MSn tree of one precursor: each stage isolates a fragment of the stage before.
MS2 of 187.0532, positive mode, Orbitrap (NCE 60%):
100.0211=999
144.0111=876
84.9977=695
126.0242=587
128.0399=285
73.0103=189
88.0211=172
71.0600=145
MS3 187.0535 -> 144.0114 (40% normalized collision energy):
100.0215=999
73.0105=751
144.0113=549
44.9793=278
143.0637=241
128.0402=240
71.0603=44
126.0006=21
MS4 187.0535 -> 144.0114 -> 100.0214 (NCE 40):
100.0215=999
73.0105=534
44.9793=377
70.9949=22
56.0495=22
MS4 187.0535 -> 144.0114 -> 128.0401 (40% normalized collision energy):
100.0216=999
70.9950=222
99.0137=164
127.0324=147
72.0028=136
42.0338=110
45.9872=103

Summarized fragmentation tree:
C7H11N2O2S+ -(C2H5N)-> C5H6NO2S+ -(CO2)-> C4H6NS+
Which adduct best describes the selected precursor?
[M+H]+
Anyone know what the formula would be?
C7H10N2O2S
Can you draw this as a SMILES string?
Cc1nc(N(C)C)sc1C(=O)O
